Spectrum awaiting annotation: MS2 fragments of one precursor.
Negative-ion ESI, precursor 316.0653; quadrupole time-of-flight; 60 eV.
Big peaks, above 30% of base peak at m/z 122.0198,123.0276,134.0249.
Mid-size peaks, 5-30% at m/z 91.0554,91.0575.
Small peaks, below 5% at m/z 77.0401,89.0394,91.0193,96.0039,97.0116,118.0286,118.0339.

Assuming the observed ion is [M-H]-, M is 316.0653 + 1.0073 = 317.0726 Da.
Formula: C16H15NO4S, +1.3 ppm, RDBE 10 (one of 56 candidates at 10 ppm).
Annotated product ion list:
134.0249 C7H4NO2-, loss of C9H10O2S
123.0276 C7H7S-, loss of C9H7NO4
122.0198 C7H6S-, loss of C9H8NO4
91.0554 C7H7-, loss of C9H7NO4S
89.0394 C7H5-, loss of C9H9NO4S
Verdict: c1cc(NC(=O)c2sccc2C2CC2)cc(OC)c1C(=O)O (formula C16H15NO4S).
